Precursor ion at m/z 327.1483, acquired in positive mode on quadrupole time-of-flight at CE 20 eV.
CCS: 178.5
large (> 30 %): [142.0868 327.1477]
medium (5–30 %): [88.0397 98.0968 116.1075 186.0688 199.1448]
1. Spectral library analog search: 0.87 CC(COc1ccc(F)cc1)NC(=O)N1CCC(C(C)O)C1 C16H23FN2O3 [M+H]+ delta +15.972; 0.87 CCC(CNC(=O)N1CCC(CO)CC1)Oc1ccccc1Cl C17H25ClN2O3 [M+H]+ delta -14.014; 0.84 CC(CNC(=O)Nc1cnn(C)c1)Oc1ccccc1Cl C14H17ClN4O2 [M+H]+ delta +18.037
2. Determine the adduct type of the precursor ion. [M+H]+
3. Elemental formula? C16H23ClN2O3
4. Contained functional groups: alcohol, urea, benzene ring, piperidine, aryl chloride
5. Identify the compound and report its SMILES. CC(CNC(=O)N1CCCC(CO)C1)Oc1ccc(Cl)cc1
